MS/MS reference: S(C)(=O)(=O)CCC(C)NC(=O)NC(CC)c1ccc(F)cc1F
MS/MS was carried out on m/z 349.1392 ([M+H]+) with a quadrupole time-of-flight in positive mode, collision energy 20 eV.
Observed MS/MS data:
81.001 <10> (CH5O2S+); 127.036 <7> (C7H5F2+); 135.048 <20> (C5H11O2S+); 152.075 <100> (C5H14NO2S+); 154.071 <6>; 155.067 <18> (C9H9F2+); 178.054 <3> (C6H12NO3S+); 195.081 <9>; 349.140 <4> (C15H23F2N2O3S+)
Ion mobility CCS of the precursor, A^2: 175.9
